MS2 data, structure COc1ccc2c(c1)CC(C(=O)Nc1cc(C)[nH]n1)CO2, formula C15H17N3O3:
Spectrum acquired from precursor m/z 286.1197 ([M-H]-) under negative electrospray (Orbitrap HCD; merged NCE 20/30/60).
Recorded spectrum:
Mass                  Relative intensity
41.0030               6
96.0564               18
108.0562              70
134.0372              21
145.0296              6
148.0529              31
149.0602              6
161.0245              21
162.0318              52
175.0399              6
177.0549              100
286.1189              48
